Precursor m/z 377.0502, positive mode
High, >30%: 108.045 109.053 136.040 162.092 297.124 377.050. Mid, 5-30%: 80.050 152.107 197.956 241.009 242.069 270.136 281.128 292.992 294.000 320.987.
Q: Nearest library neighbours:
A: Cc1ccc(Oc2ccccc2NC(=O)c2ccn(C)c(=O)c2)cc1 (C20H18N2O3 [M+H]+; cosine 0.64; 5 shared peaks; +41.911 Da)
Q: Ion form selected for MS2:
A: [M+H]+
Q: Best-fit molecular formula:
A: C17H17BrN2O3
Q: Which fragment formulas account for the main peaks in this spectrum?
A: 320.987 C13H10BrN2O3+, 297.124 C17H17N2O3+, 294.000 C12H11BrN2O2+, 242.069 C13H10N2O3+, 162.092 C10H12NO+, 136.040 C7H6NO2+, 109.053 C6H7NO+, 108.045 C6H6NO+
Q: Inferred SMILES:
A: Cn1ccc(C(=O)N2CC(C)(C)Oc3cc(Br)ccc32)cc1=O
Q: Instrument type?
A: Bruker timsTOF Pro 2
Q: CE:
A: 40 eV
Q: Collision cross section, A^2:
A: 182.4
